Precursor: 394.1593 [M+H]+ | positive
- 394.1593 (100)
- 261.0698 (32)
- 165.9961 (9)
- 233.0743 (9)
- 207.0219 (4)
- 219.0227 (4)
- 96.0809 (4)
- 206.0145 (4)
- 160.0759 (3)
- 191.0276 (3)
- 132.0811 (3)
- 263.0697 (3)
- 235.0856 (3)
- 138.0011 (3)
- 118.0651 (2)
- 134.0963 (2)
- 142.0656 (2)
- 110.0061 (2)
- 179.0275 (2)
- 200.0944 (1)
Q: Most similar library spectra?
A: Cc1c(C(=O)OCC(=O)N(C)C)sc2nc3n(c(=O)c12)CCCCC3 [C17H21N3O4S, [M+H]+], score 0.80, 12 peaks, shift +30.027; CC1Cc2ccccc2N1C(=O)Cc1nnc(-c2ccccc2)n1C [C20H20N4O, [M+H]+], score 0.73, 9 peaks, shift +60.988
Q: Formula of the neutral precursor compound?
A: C22H23N3O2S
Q: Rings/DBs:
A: 13
Q: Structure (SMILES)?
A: Cc1c(C(=O)N2c3ccccc3CC2C)sc2nc3n(c(=O)c12)CCCCC3
Q: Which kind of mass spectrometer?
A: Bruker timsTOF Pro 2
Q: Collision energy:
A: stepped 20/40/60 eV
Q: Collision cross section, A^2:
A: 198.6
